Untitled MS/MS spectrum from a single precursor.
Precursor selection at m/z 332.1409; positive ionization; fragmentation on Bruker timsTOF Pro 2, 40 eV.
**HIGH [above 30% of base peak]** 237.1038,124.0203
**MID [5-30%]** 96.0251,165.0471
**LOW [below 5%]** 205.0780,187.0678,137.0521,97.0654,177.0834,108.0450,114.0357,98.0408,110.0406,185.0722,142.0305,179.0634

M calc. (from [M+H]+): 332.1409 - 1.0073 = 331.1336 Da
Accurate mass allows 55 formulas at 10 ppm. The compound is C17H18FN3O3 (+1.2 ppm, 10 rings plus double bonds).
Fragment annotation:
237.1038 C12H14FN2O2+, loss of C5H5NO
205.0780 C11H10FN2O+, loss of C6H9NO2
187.0678 C11H8FN2+, loss of C6H11NO3
165.0471 C8H6FN2O+, loss of C9H13NO2
124.0203 C6H3FNO+, loss of C11H16N2O2
96.0251 C5H3FN+, loss of C12H16N2O3
Suggested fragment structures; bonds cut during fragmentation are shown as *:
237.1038 *CC1CC(OC)CN1C(=O)c1ncccc1F
205.0780 *CC1CC(*)CN1C(=O)c1ncccc1F
124.0203 *C(=O)c1ncccc1F
96.0251 *c1ncccc1F
The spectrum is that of 3-fluoro-2-[(2R,4R)-4-methoxy-2-[(pyridin-3-yloxy)methyl]pyrrolidine-1-carbonyl]pyridine, C17H18FN3O3, SMILES COC1CC(COc2cccnc2)N(C(=O)c2ncccc2F)C1.
